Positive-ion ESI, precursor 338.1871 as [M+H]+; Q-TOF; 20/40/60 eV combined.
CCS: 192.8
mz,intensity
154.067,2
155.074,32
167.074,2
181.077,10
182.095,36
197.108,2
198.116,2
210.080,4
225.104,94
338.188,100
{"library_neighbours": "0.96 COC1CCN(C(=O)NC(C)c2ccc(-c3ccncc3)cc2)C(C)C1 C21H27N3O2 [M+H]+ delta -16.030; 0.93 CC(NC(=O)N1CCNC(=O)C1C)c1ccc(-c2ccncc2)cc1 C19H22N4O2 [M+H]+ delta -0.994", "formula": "C20H23N3O2", "precursor_ion": "C20H24N3O2+", "fragments": "225.104 C14H13N2O+; 210.080 C13H10N2O+; 181.077 C12H9N2+; 155.074 C11H9N+", "smiles": "CC(NC(=O)C1CCCN(C)C1=O)c1ccc(-c2ccncc2)cc1"}
